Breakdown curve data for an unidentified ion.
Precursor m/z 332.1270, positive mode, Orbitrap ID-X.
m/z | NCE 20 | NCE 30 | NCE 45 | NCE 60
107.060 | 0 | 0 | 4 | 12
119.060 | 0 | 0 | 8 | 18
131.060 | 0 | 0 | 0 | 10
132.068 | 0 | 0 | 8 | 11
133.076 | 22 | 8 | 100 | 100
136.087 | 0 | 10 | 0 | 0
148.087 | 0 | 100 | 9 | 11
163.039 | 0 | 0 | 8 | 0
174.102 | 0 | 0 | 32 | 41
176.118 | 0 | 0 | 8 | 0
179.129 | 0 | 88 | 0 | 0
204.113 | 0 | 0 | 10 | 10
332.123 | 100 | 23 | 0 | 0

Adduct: [M+H]+
Fragments: 204.113 C11H14N3O+; 179.129 C9H15N4+; 174.102 C10H12N3+; 148.087 C8H10N3+; 133.076 C8H9N2+; 132.068 C8H8N2+; 131.060 C8H7N2+; 119.060 C7H7N2+
Formula: C16H18ClN5O
Name: 1-(2-chlorophenyl)-3-methyl-3-[1-(6-methylpyridazin-3-yl)azetidin-3-yl]urea
Smiles: Cc1ccc(N2CC(N(C)C(=O)Nc3ccccc3Cl)C2)nn1
